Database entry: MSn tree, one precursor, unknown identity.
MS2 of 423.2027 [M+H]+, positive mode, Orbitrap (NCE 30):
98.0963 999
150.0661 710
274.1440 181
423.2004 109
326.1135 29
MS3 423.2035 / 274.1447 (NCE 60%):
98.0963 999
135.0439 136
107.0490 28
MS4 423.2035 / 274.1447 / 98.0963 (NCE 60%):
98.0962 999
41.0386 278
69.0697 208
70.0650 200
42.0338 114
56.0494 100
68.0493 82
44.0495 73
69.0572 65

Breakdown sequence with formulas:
C23H27N4O4+, minus C7H7N3O gives C16H20NO3+, minus C10H8O3 gives C6H12N+
Question: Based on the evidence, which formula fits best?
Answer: C23H26N4O4
Question: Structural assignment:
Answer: Cc1cn2nc(OCC3CCN(C(=O)CC4COc5ccccc5O4)CC3)ccc2n1
